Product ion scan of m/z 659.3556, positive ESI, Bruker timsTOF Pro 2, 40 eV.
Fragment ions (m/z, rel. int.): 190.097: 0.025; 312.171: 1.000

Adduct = [2M+H]+
Formula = C18H23N3O3
Rdbe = 9
Smiles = Cc1c[nH]c(=O)n1-c1cccc(NC(=O)CC2(O)CCCCC2)c1
Name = 2-(1-hydroxycyclohexyl)-N-[3-(5-methyl-2-oxo-2,3-dihydro-1H-imidazol-1-yl)phenyl]acetamide
